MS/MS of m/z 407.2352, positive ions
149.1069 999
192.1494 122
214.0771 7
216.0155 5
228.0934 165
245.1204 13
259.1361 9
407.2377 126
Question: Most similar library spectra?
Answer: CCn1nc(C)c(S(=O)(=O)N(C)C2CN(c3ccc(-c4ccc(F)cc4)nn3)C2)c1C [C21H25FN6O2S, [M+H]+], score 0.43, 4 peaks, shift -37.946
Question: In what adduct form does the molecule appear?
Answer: [M+H]+
Question: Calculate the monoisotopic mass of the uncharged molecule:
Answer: 406.2281
Question: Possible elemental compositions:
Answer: C23H27FN6 (-0.5 ppm), C20H36FO5P (-1.3 ppm), C17H32ClFN6O2 (+4.9 ppm); 35 CHNOPSFCl formulas within 5 ppm
Question: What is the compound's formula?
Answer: C23H27FN6
Question: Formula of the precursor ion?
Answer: C23H28FN6+
Question: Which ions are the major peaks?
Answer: 228.0934 C13H11FN3+, 192.1494 C11H18N3+, 149.1069 C9H13N2+
Question: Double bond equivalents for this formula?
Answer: 13
Question: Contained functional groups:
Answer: tertiary amine, benzene ring, pyrazole, aryl fluoride
Question: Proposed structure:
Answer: CN(Cc1c2c(nn1C)CCCC2)C1CN(c2ccc(-c3ccc(F)cc3)nn2)C1
Question: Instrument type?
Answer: Orbitrap ID-X
Question: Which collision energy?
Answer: NCE 30%
